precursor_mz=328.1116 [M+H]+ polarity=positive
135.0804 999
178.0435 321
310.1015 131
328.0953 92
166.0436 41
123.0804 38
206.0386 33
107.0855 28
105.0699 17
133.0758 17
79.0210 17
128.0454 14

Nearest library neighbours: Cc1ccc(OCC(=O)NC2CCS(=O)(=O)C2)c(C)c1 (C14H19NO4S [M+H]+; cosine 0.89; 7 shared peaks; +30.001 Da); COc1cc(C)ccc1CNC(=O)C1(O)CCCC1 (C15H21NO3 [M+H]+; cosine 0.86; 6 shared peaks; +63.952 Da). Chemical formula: C17H17N3O2S. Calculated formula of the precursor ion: C17H18N3O2S+. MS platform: Orbitrap ID-X. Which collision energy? NCE 30.
